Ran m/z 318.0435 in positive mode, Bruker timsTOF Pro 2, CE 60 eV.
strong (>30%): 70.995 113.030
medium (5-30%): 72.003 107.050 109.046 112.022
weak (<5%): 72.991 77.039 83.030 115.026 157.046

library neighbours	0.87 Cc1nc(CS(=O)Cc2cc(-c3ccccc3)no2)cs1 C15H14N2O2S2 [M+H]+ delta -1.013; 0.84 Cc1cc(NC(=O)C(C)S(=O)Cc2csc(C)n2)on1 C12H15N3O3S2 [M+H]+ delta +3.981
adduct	[M+H]+
formula	C13H13F2NO2S2
precursor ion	C13H14F2NO2S2+
diagnostic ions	77.039 = phenyl
rdbe	7
groups	benzene ring; thiazole
smiles	Cc1nc(CS(=O)Cc2cccc(OC(F)F)c2)cs1
name	4-({[3-(difluoromethoxy)phenyl]methanesulfinyl}methyl)-2-methyl-1,3-thiazole
